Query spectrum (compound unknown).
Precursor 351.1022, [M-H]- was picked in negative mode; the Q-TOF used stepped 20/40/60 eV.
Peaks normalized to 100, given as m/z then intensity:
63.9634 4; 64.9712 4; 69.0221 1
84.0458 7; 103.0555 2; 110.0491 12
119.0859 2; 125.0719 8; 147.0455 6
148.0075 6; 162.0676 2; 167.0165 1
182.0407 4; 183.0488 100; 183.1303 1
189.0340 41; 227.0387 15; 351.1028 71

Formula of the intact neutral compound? C16H20N2O5S. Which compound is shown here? 3-[(3,5-dimethyl-1,2-oxazol-4-yl)(methyl)sulfamoyl]-4-(propan-2-yl)benzoic acid. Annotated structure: CN(c1c(C)noc1C)S(=O)(=O)c1cc(C(=O)O)ccc1C(C)C.
